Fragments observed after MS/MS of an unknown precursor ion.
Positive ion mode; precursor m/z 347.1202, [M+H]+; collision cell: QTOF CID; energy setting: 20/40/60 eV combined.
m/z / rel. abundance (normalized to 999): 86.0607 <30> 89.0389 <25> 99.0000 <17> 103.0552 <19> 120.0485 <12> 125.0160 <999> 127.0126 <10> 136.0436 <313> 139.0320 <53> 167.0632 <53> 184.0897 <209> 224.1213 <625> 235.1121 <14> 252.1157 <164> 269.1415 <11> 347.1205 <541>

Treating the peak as [M+H]+ leaves a neutral of 347.1202 - 1.0073 = 346.1129 Da.
Formula: C15H23ClN2O3S, +3.3 ppm, RDBE 5 (one of 88 candidates at 10 ppm).
Here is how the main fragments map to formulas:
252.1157 C14H19ClNO+, loss of CH5NO2S
224.1213 C13H19ClN+, loss of C2H5NO3S
184.0897 C10H15ClN+, loss of C5H9NO3S
136.0436 C4H10NO2S+, loss of C11H14ClNO
125.0160 C7H6Cl+, loss of C8H18N2O3S; chlorobenzyl
Bond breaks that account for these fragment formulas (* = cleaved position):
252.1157 *C(C)(C)C(=O)NCC(C)(C)c1ccccc1Cl
184.0897 *NCC(C)(C)c1ccccc1Cl
136.0436 *C(C)(C)NS(C)(=O)=O
Solution: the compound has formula C15H23ClN2O3S and SMILES CC(C)(NS(C)(=O)=O)C(=O)NCC(C)(C)c1ccccc1Cl.
